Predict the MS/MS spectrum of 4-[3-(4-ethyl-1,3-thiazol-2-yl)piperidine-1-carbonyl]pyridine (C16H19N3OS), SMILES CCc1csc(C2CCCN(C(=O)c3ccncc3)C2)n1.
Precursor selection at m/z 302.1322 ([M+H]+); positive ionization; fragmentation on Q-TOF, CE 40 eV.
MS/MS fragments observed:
low abundance, up to 5%: 126.0374 [C6H8NS+]; 151.0452 [C8H9NS+]; 154.0684 [C8H12NS+]; 167.0760 [C9H13NS+]; 178.0689 [C10H12NS+]
less abundant, 5 to 30%: 78.0340 [C5H4N+]; 140.0530 [C7H10NS+]; 164.0533 [C9H10NS+]; 165.0612 [C9H11NS+]; 182.0813
abundant, over 30%: 106.0291 [C6H4NO+]; 180.0847 [C10H14NS+]
Collision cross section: 168.1
